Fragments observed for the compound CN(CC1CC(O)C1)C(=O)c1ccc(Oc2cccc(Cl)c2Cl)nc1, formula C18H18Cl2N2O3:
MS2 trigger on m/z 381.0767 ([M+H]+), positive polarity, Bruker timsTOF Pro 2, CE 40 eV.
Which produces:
+++ [> 30 %]	265.9773 [C12H6Cl2NO2+]
++ [5–30 %]	337.0510 [C16H15Cl2N2O2+]	267.9883	251.9984	237.9827 [C11H6Cl2NO+]	203.0137
+ [≤ 5 %]	297.0197 [C13H11Cl2N2O2+]	295.0045 [C13H9Cl2N2O2+]	232.0157 [C12H7ClNO2+]	231.0087	217.0301
CCS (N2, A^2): 189.5
